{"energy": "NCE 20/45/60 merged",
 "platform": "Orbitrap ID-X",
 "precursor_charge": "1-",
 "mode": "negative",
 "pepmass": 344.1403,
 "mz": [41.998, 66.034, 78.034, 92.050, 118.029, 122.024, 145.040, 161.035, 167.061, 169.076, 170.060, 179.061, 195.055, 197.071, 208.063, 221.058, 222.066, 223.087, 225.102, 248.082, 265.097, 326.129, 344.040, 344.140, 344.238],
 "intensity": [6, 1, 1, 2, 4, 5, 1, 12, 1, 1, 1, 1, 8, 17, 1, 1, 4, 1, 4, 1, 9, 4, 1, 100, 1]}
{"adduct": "[M-H]-", "formula": "C21H19N3O2", "precursor_ion": "C21H18N3O2-", "smiles": "C(=O)(Nc1ccccc1C(=O)NC(C)c1ccccc1)c1cccnc1", "name": "N-(2-{[(1-phenylethyl)amino]carbonyl}phenyl)nicotinamide"}
